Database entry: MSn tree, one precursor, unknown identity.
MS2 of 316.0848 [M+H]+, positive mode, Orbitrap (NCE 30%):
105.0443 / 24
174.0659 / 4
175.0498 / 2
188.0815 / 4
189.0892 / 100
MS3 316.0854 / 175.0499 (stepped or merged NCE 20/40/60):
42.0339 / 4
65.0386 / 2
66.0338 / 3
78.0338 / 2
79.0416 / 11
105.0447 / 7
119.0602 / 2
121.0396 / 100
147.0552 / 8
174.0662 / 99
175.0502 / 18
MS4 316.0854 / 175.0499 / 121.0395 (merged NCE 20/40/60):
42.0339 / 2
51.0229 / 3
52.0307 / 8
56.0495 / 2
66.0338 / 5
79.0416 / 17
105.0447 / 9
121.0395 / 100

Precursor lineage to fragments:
C16H15ClN3O2+, minus C7H8ClN gives C9H7N2O2+, minus C3H2O gives C6H5N2O+
Candidate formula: C16H14ClN3O2
Suggested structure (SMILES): CC(C)(Oc1ccc(Cl)cc1)c1nc(-c2ccncc2)no1
